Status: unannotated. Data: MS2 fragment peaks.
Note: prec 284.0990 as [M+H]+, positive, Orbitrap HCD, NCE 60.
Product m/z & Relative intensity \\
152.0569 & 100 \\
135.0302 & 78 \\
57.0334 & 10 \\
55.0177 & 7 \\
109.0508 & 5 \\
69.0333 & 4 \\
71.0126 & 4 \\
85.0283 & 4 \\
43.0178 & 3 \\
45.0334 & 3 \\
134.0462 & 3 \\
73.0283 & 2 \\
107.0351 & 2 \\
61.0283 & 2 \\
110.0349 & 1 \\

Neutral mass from [M+H]+: 284.0990 - 1.0073 = 283.0917 Da.
Mass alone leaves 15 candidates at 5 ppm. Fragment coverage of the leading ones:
C10H13N5O5 +0.2 ppm, 100%
C10H21NO4S2 +1.8 ppm, 95%
C11H17N5S2 -2.9 ppm, 83%
C11H9N9O -4.5 ppm, 95%
C11H14FN5OS +5.0 ppm, 95%
The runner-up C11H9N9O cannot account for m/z 71.0126, which C10H13N5O5 explains as C3H3O2+.
Taking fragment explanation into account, C10H13N5O5 ranks highest (+0.2 ppm; RDBE 7).
Explaining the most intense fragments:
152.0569 C5H6N5O+, loss of an anhydropentose (C5H8O4)
135.0302 C5H3N4O+, loss of C5H11NO4
109.0508 C4H5N4+, loss of C6H9NO5
57.0334 C3H5O+, loss of C7H9N5O4
55.0177 C3H3O+, loss of C7H11N5O4
Assign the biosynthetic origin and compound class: Carbohydrates; Nucleosides; Purine nucleos(t)ides
Which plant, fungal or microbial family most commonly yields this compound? Euphorbiaceae
Best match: isoguanosine (C10H13N5O5), SMILES Nc1[nH]c(=O)nc2c1ncn2C1OC(CO)C(O)C1O
